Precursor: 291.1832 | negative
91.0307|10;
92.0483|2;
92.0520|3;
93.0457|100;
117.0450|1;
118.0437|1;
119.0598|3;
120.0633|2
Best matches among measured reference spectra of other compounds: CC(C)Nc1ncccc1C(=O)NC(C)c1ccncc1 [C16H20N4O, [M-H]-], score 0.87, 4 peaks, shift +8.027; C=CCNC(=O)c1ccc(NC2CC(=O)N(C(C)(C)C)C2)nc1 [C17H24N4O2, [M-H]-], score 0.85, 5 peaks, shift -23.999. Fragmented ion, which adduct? [M-H]-. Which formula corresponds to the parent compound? C15H24N4O2. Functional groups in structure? amide; pyridine. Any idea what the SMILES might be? CC(C)CNC(=O)CNC(=O)c1cccnc1NC(C)C. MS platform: Bruker timsTOF Pro 2. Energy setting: 60 eV. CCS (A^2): 174.7.
